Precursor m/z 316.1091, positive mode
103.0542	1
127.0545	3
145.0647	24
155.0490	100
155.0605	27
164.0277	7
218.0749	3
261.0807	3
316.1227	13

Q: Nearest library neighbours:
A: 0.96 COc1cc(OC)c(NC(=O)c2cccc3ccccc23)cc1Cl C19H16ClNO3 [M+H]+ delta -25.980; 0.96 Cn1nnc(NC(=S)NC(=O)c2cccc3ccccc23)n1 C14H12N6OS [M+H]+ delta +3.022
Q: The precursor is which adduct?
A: [M+H]+
Q: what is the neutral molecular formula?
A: C19H13N3O2
Q: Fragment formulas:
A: 155.0490 C11H7O+
Q: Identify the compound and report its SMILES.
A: c1ccccc1-c1nnc(NC(=O)c2ccc3ccccc3c2)o1
Q: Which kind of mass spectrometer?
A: Orbitrap ID-X
Q: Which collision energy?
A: stepped or merged NCE 20/30/60
